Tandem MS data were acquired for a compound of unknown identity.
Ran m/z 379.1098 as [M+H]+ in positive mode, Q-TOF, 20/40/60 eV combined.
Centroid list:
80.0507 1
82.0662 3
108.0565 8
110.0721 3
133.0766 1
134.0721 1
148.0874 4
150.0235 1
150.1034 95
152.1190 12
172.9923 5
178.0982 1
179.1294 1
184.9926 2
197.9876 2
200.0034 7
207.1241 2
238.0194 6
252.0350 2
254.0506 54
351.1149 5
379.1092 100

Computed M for [M+H]+: 379.1098 - 1.0073 = 378.1025
Elemental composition C18H20Cl2N4O (+2.9 ppm, RDBE 10), picked from 153 formulas within 10 ppm.
What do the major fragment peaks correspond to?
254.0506 C13H14Cl2N+, loss of C5H7N3O
238.0194 C12H10Cl2N+, loss of C6H11N3O
200.0034 C9H8Cl2N+, loss of C9H13N3O
172.9923 C8H7Cl2+, loss of C10H14N4O
152.1190 C8H14N3+, loss of C10H7Cl2NO
150.1034 C8H12N3+, loss of C10H9Cl2NO
108.0565 C5H6N3+, loss of C13H15Cl2NO
Proposed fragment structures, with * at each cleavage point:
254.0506 *CCCC(*)N1CCc2cc(Cl)cc(Cl)c2C1
238.0194 *CCC(*)N1CCc2cc(Cl)cc(Cl)c2C1
200.0034 *N1CCc2cc(Cl)cc(Cl)c2C1
108.0565 *CN(*)c1cnn(C)c1
Hence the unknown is Cn1cc(N2CCCC(N3CCc4cc(Cl)cc(Cl)c4C3)C2=O)cn1, corresponding to C18H20Cl2N4O.
